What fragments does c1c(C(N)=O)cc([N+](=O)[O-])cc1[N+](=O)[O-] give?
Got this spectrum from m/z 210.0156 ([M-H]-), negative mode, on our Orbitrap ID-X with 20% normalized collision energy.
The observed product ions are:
STRONG (30-100%): m/z 41.998 [CNO-]
MEDIUM (5-30%): m/z 167.010 [C6H3N2O4-]
